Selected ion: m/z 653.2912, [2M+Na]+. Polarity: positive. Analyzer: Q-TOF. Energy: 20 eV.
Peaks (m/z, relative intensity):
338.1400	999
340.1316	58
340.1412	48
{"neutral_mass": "315.1504", "formula": "C15H25NO4S", "precursor_ion": "C30H50N2NaO8S2+", "fragments": "338.1400 C15H25NNaO4S+"}
